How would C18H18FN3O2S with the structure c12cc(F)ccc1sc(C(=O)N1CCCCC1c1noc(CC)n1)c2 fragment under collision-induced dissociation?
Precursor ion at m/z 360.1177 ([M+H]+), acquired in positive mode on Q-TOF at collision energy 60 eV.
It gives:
S above 30% of base peak at m/z 178.9968 [C9H4FOS+] 151.0018 [C8H4FS+] 107.0298.
